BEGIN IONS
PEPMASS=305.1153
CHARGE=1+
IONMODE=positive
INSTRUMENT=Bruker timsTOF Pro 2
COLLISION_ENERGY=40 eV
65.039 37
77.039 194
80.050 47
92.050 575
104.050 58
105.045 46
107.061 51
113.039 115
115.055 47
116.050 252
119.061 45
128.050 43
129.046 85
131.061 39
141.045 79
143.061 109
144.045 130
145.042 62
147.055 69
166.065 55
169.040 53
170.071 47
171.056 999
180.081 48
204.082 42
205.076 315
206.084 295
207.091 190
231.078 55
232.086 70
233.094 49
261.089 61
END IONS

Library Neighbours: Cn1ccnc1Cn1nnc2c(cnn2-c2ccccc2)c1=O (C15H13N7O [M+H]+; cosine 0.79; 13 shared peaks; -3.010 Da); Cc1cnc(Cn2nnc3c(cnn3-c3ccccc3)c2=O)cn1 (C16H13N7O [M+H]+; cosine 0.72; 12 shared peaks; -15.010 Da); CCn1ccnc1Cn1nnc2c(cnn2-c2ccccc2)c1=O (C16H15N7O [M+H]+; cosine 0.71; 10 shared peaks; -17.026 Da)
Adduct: [M+H]+
Neutral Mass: 304.1073
Formula: C16H12N6O
Fragments: 92.050 C6H6N+; 80.050 C5H6N+; 77.039 C6H5+
Name: 7-phenyl-3-[(pyridin-2-yl)methyl]-3H,4H,7H-pyrazolo[3,4-d][1,2,3]triazin-4-one
Smiles: O=c1c2cnn(-c3ccccc3)c2nnn1Cc1ccccn1
